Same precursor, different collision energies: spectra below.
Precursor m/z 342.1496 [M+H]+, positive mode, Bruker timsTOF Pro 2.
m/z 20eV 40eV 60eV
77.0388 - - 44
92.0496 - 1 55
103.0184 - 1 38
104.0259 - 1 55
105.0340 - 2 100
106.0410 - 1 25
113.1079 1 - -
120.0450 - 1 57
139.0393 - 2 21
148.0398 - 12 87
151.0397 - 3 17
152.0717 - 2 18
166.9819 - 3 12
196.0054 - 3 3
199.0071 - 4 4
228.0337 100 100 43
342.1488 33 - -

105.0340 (C7H5O+) becomes the base peak at high energy, while 228.0337 (C9H10NO4S+) holds that role at low energy.
{"fragments": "228.0337 C9H10NO4S+; 166.9819 C7H3O3S+; 148.0398 C8H6NO2+; 120.0450 C7H6NO+; 105.0340 C7H5O+; 103.0184 C7H3O+; 92.0496 C6H6N+; 77.0388 C6H5+", "formula": "C15H23N3O4S", "smiles": "CNS(=O)(=O)c1cc(C(=O)N2CCN(C)CC2C)ccc1OC"}
